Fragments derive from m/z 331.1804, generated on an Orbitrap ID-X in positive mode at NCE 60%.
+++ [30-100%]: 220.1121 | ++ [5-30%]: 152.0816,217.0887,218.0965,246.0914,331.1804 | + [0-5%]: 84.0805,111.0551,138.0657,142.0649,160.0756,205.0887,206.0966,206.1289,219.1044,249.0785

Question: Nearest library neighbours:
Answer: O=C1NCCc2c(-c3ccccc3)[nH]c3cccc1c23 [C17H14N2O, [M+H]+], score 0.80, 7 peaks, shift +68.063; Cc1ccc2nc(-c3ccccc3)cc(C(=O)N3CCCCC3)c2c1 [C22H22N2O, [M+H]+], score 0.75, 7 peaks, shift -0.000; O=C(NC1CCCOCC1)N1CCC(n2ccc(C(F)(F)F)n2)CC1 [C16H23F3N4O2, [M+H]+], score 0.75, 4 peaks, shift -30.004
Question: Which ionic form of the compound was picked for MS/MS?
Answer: [M+H]+
Question: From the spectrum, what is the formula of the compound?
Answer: C22H22N2O
Question: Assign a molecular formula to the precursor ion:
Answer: C22H23N2O+
Question: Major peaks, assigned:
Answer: 246.0914 C17H12NO+, 220.1121 C16H14N+, 218.0965 C16H12N+, 217.0887 C16H11N+, 205.0887 C15H11N+
Question: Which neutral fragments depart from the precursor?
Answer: C5H11N (piperidine) to 246.0914
Question: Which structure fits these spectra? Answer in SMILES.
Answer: Cc1c(-c2ccccc2)nc2ccccc2c1C(=O)N1CCCCC1
